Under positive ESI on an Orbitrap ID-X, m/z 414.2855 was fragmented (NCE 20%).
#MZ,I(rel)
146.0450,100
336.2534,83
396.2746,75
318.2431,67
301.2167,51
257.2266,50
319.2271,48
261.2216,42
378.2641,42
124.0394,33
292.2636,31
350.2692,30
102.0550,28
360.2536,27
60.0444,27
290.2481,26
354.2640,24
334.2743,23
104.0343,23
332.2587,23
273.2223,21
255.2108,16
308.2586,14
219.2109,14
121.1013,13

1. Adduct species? [M+H-H2O]+
2. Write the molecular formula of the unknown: C22H41NO7
3. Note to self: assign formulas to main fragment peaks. 396.2746 C22H38NO5+; 378.2641 C22H36NO4+; 336.2534 C20H34NO3+; 319.2271 C20H31O3+; 318.2431 C20H32NO2+; 301.2167 C20H29O2+; 261.2216 C18H29O+; 146.0450 C5H8NO4+
4. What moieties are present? carboxylic acid, ester, alcohol, primary amine
5. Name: Fumifungin
6. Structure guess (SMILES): CCCCCCC(O)CCCCCCC=CC(O)C(OC(C)=O)C(O)C(N)C(=O)O
7. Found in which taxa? Aspergillus fumigatus
